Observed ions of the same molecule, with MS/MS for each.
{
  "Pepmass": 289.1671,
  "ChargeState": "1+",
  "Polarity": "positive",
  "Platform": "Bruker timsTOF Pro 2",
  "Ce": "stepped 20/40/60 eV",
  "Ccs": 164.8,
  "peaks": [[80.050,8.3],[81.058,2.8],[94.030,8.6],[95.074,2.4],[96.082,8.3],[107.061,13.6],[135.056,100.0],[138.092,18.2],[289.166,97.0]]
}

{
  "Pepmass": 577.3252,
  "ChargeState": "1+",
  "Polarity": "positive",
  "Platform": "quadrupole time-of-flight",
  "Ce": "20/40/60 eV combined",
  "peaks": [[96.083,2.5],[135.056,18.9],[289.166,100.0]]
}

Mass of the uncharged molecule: 288.1598 from 289.1671 as [M+H]+; 288.1590 from 577.3252 as [2M+H]+.
{"formula": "C15H20N4O2", "fragments": "from the [M+H]+ precursor, 138.092 C8H12NO+; 135.056 C7H7N2O+; 107.061 C6H7N2+; 96.082 C6H10N+; 94.030 C5H4NO+", "name": "N-[1-(3,5-dimethyl-1,2-oxazol-4-yl)propan-2-yl]-2,4-dimethylpyrimidine-5-carboxamide", "smiles": "Cc1ncc(C(=O)NC(C)Cc2c(C)noc2C)c(C)n1"}
